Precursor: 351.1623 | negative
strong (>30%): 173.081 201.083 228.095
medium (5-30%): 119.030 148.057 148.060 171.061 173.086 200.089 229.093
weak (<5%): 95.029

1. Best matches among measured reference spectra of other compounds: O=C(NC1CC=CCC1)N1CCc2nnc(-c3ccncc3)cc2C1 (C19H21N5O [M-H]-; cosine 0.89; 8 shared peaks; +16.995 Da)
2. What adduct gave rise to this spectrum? [M-H]-
3. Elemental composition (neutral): C20H21FN4O
4. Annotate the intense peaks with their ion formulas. 228.095 C13H11FN3-; 201.083 C12H10FN2-; 200.089 C13H11FN-; 95.029 C6H4F-
5. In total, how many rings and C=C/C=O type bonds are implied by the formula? 12
6. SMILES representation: O=C(NC1CC=CCC1)N1CCc2nnc(-c3cccc(F)c3)cc2C1
7. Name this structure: N-(cyclohex-3-en-1-yl)-3-(3-fluorophenyl)-5H,6H,7H,8H-pyrido[4,3-c]pyridazine-6-carboxamide
8. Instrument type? Bruker timsTOF Pro 2
9. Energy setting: 40 eV
10. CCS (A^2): 193.4
